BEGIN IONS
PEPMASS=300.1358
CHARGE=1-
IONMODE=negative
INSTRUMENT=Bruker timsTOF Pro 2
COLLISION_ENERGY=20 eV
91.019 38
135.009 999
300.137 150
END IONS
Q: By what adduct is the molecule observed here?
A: [M-H]-
Q: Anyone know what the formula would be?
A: C16H19N3O3
Q: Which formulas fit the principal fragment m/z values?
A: 135.009 C7H3O3-; 91.019 C6H3O-
Q: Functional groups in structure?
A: amide, phenol, benzene ring, piperidine, imidazole
Q: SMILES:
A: CC1CCN(C(=O)c2ccc(O)cc2O)CC1n1ccnc1
